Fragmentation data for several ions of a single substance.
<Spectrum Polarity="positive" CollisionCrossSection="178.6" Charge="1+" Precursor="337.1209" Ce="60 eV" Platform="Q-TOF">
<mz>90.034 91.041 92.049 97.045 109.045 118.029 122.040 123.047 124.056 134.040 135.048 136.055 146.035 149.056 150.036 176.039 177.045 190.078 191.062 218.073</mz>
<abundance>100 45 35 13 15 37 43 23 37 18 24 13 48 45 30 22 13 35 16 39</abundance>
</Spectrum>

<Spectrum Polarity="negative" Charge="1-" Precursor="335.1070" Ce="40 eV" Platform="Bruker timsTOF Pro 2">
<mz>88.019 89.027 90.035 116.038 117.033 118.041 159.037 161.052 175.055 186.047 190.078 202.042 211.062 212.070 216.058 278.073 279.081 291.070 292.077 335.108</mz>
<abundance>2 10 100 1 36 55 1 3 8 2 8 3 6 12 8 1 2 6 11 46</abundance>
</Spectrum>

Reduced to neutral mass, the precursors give 336.1136 from 337.1209 as [M+H]+, 336.1143 from 335.1070 as [M-H]-.
Question: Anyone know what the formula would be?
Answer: C17H13FN6O
Question: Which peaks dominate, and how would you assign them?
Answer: from the [M+H]+ precursor, 218.073 C11H9FN3O+, 190.078 C10H9FN3+, 146.035 C7H4N3O+, 109.045 C7H6F+, 97.045 C6H6F+
Question: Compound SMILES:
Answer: Cn1cnc(-c2ccc(F)cc2)c1NC(=O)c1cccc2nn[nH]c12
